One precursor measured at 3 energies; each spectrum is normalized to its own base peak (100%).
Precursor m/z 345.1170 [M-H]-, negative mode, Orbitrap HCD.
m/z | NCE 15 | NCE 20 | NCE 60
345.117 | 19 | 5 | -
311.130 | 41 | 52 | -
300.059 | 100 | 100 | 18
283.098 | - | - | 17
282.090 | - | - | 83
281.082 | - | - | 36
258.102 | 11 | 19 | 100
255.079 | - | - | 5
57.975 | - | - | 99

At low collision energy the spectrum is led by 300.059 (C18H10N3S-); at high energy, 258.102 (C17H12N3-) takes over.
Question: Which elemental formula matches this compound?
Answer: C20H18N4S
Question: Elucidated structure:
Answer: CCNC(=S)Nc1ccc(-c2nccc3c2[nH]c2ccccc23)cc1
